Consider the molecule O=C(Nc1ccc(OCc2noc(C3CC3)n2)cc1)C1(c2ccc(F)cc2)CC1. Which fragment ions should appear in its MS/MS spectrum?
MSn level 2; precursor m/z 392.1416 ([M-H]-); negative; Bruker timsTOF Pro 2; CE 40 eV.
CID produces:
134.025 [100%] <C7H4NO2-> / 158.036 [31%] <C8H4N3O-> / 269.086 [16%] <C16H12FNO2-> / 240.083 [7%] <C15H11FNO-> / 293.097 [6%] / 106.030 [3%] <C6H4NO-> / 109.041 [3%] <C5H5N2O->
CCS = 202.1
